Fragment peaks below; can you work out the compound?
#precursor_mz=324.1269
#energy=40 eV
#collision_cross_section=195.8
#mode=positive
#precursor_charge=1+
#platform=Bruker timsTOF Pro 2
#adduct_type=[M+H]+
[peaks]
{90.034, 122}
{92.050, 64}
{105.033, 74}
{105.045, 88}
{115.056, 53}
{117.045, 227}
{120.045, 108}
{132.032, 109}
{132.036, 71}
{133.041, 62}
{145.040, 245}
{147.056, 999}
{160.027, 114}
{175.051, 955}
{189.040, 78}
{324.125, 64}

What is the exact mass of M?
323.1194
Q: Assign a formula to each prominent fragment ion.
189.040 C8H5N4O2+; 115.056 C6H8FO+; 105.033 C7H5O+
Annotate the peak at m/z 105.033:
C7H5O+
Loss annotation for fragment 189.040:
C6H11F2N
Diagnostic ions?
105.033 = benzoyl
Which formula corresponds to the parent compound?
C14H15F2N5O2
Deduced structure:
COc1ccc(C(=O)N(CC(F)F)C2CC2)cc1-n1cnnn1
Compound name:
N-cyclopropyl-N-(2,2-difluoroethyl)-4-methoxy-3-(1H-1,2,3,4-tetrazol-1-yl)benzamide
